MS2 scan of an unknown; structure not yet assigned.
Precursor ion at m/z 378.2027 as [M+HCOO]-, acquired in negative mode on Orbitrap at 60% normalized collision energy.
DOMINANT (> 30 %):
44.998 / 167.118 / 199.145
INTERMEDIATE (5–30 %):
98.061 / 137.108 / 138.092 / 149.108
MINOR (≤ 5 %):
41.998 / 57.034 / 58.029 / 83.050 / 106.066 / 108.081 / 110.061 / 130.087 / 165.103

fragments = 199.145 C10H19N2O2-; 167.118 C9H15N2O-; 149.108 C9H13N2-; 138.092 C8H12NO-; 137.108 C8H13N2-
diagnostic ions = 41.998 = cyanate
formula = C18H27N3O3
rdbe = 7
groups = amide, methoxy, urea, benzene ring, piperidine
smiles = COCC(C)NC(=O)C1CCCN(C(=O)Nc2cccc(C)c2)C1
